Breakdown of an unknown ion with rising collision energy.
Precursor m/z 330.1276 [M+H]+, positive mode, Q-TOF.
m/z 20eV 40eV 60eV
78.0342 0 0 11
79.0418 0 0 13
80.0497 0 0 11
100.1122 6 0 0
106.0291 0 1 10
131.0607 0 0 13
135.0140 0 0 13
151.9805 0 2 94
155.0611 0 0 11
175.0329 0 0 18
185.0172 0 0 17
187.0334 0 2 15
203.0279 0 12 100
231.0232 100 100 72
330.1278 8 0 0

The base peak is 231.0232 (C11H7N2O2S+) when the collision energy is low and 203.0279 (C10H7N2OS+) when it is high.
{"formula": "C17H19N3O2S", "smiles": "C=C(C)CN(CC)C(=O)c1sccc1NC(=O)c1ccncc1"}
